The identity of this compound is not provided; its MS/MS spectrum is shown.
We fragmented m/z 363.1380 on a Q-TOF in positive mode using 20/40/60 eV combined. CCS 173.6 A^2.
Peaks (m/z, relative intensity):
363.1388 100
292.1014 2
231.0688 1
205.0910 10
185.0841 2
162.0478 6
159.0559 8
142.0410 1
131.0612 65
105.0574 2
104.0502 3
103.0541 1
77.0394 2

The [M+H]+ assignment implies a neutral mass of 363.1380 - 1.0073 = 362.1307 Da.
Accurate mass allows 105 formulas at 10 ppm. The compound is C16H16F2N6O2 (+1.2 ppm, 11 rings plus double bonds).
Which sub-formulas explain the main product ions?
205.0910 C7H11F2N4O+, loss of C9H6N2O
162.0478 C5H6F2N3O+, loss of C11H11N3O
Each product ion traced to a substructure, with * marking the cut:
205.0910 *N1CCn2c(nn(CC(F)F)c2=O)C1
Record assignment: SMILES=O=C(Cc1ccc2[nH]ncc2c1)N1CCn2c(nn(CC(F)F)c2=O)C1; formula=C16H16F2N6O2
